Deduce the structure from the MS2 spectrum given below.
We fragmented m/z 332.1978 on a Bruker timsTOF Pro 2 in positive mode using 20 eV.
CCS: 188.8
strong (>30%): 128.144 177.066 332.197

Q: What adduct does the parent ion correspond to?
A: [M+H]+
Q: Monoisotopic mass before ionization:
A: 331.1896
Q: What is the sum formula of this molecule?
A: C18H25N3O3
Q: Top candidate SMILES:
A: CN(CC1CCCCC1)C(=O)CNc1ccc2oc(=O)n(C)c2c1
